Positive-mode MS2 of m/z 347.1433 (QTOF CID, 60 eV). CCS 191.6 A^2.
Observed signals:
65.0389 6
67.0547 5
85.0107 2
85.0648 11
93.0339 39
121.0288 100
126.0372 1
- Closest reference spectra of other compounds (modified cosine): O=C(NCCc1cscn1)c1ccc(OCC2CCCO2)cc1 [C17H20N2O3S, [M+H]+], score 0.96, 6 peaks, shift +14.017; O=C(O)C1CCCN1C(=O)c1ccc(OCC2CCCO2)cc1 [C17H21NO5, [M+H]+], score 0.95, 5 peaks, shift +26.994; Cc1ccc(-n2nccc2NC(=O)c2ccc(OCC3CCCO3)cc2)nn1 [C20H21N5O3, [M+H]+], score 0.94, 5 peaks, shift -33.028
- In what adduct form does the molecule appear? [M+H]+
- Formula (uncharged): C18H22N2O3S
- Looking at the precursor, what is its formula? C18H23N2O3S+
- Major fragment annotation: 121.0288 C7H5O2+, 93.0339 C6H5O+, 85.0648 C5H9O+
- Structure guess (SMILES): Cc1nc(CCNC(=O)c2ccc(OCC3CCCO3)cc2)cs1
